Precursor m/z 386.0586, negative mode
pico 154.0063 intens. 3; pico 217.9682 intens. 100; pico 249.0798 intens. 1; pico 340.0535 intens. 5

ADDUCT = [M+HCOO]-
CANDIDATE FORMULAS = C14H13ClF5NO (-0.5 ppm), C14H16ClN3O3S (+0.9 ppm), C12H15N5O3S2 (-3.6 ppm), C14H10F3N3O4 (-5.7 ppm), C15H11N5O3S (+6.3 ppm); 103 CHNOPSFCl formulas within 10 ppm
FORMULA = C14H16ClN3O3S
NAME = 3-chloro-5-[(cyanomethyl)(cyclopentyl)sulfamoyl]benzamide
SMILES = N#CCN(C1CCCC1)S(=O)(=O)c1cc(Cl)cc(C(N)=O)c1
INSTRUMENT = Bruker timsTOF Pro 2
COLLISION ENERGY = 20 eV
CCS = 180.6
